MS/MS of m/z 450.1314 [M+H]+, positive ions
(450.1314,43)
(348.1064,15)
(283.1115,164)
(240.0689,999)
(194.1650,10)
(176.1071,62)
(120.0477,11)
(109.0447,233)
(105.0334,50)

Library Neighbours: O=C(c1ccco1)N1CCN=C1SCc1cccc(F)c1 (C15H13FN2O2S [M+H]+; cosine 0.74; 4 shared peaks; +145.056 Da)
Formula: C21H24FN3O3S2
Groups: amide; sulfonamide; thioether; benzene ring; aryl fluoride
Smiles: CCN(CC)S(=O)(=O)c1ccc(C(=O)N2CCN=C2SCc2cccc(F)c2)cc1
Instrument: Orbitrap ID-X
Collision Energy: 30% (normalized)
